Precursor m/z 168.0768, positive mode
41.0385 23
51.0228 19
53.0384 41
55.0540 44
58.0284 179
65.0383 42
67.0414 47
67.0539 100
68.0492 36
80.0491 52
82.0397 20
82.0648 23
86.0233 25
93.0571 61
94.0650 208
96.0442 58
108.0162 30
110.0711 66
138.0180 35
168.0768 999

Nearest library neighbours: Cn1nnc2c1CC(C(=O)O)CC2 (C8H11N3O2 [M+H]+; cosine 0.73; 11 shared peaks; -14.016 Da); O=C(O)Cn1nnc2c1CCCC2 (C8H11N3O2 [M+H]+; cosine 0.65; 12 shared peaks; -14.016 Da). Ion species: [M+H]+. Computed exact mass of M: 167.0695. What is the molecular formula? C7H9N3O2. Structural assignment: O=C(O)Cn1cc(C2CC2)nn1. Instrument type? Orbitrap ID-X, MSn scans merged into one pseudo-MS2. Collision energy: merged NCE 15/20/30/40/60.
